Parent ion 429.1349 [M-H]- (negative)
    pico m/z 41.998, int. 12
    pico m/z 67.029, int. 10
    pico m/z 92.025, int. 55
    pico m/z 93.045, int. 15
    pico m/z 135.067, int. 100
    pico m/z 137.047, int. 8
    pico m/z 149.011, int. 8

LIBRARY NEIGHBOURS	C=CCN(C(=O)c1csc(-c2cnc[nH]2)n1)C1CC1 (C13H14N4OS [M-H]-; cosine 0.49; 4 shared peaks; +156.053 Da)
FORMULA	C19H22N6O4S
FRAGMENTS	137.047 C5H5N4O-; 41.998 CNO-
DIAGNOSTIC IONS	41.998 = cyanate
RDBE	12
NAME	N-(3,4-DIMETHOXYPHENYL)-2-[3-OXO-7-(THIOMORPHOLIN-4-YL)-2H,3H-[1,2,4]TRIAZOLO[4,3-A]PYRIMIDIN-2-YL]ACETAMIDE
SMILES	COc1ccc(NC(=O)Cn2nc3nc(N4CCSCC4)ccn3c2=O)cc1OC
INSTRUMENT	Orbitrap ID-X
COLLISION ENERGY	NCE 60
